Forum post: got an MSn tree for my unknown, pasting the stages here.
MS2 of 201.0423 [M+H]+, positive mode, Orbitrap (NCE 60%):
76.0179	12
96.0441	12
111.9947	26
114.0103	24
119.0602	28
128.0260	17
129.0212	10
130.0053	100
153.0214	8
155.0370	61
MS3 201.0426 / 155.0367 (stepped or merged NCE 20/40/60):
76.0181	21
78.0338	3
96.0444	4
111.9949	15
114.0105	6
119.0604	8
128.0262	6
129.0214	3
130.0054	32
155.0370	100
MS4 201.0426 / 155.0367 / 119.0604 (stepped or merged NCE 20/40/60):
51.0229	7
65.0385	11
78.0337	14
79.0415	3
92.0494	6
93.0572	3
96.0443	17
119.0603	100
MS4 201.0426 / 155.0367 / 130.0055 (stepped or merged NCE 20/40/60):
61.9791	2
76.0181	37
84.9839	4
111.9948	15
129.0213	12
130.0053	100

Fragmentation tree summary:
C8H10ClN2O2+, minus CH2O2 gives C7H8ClN2+, minus ClH gives C7H7N2+
Chemical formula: C8H9ClN2O2
Putative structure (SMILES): CN(CC(=O)O)c1ccc(Cl)cn1
